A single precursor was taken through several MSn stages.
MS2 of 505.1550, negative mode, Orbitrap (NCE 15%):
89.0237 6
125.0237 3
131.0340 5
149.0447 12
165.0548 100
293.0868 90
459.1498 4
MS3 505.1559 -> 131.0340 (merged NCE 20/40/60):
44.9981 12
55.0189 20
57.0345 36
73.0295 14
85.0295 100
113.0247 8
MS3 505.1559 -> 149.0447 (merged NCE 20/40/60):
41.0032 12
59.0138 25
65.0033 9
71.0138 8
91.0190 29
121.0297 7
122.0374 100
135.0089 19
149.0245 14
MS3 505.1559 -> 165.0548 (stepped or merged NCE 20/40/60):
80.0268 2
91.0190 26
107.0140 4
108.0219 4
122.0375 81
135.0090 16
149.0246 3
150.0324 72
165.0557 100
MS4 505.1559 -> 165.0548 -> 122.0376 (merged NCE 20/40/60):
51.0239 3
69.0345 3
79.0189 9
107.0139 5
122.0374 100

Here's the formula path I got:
C21H29O14- -(C16H22O10)-> C5H7O4-
C21H29O14- -(C16H20O9)-> C5H9O5-
C21H29O14- -(C12H20O11)-> C9H9O3- -(C2H3O)-> C7H6O2-
1. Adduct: [M+HCOO]-
2. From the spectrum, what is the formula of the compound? C20H28O12
3. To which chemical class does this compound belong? Organic oxygen compounds / Organooxygen compounds
4. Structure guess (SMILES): COc1ccc(C(C)=O)c(OC2OC(COC3OCC(O)C(O)C3O)C(O)C(O)C2O)c1
5. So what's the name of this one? Paeonolide
